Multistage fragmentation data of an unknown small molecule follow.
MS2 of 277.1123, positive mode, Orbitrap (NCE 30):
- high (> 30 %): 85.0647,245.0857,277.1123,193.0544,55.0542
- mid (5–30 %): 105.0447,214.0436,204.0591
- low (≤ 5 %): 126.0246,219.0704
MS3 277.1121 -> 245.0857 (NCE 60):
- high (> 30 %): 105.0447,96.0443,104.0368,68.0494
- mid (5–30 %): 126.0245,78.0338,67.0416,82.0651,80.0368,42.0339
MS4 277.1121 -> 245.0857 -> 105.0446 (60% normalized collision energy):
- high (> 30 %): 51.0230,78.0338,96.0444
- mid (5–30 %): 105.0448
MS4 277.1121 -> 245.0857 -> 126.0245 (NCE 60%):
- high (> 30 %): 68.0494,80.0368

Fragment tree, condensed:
C13H17N4OS+ -(CH4O)-> C12H13N4S+ -(C7H7N2)-> C5H6N2S+
Q: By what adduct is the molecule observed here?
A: [M+H]+
Q: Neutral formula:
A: C13H16N4OS
Q: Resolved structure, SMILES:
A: COC1CC(N(C)c2nnc(-c3ccccn3)s2)C1
